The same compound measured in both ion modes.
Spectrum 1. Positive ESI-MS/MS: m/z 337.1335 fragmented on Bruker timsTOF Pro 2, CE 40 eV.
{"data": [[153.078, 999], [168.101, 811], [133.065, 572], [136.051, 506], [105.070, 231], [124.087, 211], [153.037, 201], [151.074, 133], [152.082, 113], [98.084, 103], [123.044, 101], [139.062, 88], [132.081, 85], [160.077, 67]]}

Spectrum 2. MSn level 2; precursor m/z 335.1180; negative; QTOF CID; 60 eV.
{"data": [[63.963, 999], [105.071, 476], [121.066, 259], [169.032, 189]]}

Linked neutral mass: 336.1262 from 337.1335 as [M+H]+; 336.1253 from 335.1180 as [M-H]-
{"formula": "C15H20N4O3S", "fragments": "from the [M+H]+ precursor, 153.078 C6H9N4O+; 153.037 C8H9OS+; 136.051 C6H6N3O+; 124.087 C6H10N3+; 105.070 C8H9+", "smiles": "Cc1ccc(S(=O)(=O)Nc2c(C(C)C)n[nH]c2C(N)=O)cc1C", "name": "4-(3,4-dimethylbenzenesulfonamido)-3-(propan-2-yl)-1H-pyrazole-5-carboxamide"}
